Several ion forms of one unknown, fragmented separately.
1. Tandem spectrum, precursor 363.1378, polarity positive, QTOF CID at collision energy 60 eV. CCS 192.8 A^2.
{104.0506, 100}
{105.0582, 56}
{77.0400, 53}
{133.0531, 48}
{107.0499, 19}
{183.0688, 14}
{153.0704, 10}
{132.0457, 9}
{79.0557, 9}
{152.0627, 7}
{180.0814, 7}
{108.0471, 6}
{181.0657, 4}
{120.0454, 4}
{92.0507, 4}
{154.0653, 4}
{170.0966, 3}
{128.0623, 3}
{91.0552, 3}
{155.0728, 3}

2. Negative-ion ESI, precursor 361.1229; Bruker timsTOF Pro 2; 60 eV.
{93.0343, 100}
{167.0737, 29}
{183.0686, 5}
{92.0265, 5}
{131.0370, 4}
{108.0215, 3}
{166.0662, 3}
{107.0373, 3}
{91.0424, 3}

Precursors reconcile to 362.1305 from 363.1378 as [M+H]+; 362.1302 from 361.1229 as [M-H]-.
{"formula": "C18H22N2O4S", "fragments": "from the [M-H]- precursor, 93.0343 C6H5O-, 92.0265 C6H4O-", "name": "N-{4-[methyl(propan-2-yl)sulfamoyl]phenyl}-2-phenoxyacetamide", "smiles": "CC(C)N(C)S(=O)(=O)c1ccc(NC(=O)COc2ccccc2)cc1"}
